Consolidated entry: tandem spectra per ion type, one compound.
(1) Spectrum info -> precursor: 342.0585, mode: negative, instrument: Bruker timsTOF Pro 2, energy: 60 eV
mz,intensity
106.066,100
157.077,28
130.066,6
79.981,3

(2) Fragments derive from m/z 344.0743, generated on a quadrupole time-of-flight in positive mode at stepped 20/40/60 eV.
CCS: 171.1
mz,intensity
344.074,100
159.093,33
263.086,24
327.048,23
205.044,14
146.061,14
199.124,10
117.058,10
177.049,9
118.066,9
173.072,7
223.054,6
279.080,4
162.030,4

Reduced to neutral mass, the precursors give 343.0658 from 342.0585 as [M-H]-; 343.0670 from 344.0743 as [M+H]+.
1. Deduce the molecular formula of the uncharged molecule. C13H17N3O4S2
2. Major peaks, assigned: from the [M+H]+ precursor, 327.048 C13H15N2O4S2+; 263.086 C13H15N2O2S+; 205.044 C10H9N2OS+; 177.049 C9H9N2S+; 159.093 C10H11N2+
3. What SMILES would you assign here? Cc1cccc(-n2ccnc2S(=O)(=O)CCCS(N)(=O)=O)c1
4. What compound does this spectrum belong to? 3-{[1-(3-methylphenyl)-1H-imidazol-2-yl]sulfonyl}propane-1-sulfonamide
